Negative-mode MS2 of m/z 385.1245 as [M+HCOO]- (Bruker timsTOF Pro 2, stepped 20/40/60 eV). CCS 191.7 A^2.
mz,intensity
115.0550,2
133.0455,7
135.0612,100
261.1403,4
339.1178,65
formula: C16H21FN2O3S
fragments: 339.1178 C16H20FN2O3S-, 261.1403 C15H18FN2O-, 135.0612 C9H8F-, 133.0455 C9H6F-
neutral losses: CH2O2 (formic acid from the adduct) to 339.1178
smiles: CS(=O)(=O)N1CCCC(NC(=O)CC=Cc2cccc(F)c2)C1
